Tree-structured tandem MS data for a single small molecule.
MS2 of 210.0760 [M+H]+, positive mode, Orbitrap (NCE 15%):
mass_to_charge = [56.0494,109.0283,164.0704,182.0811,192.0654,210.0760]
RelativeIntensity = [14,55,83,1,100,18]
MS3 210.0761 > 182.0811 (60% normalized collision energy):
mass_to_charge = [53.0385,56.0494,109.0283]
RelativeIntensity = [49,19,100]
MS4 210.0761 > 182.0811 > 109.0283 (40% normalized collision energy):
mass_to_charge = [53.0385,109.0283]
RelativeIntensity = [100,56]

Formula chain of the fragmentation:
C10H12NO4+ -(CO)-> C9H12NO3+ -(C3H7NO)-> C6H5O2+
formula: C10H11NO4
smiles: Cc1ccoc1C(=O)NC1(C(=O)O)CC1
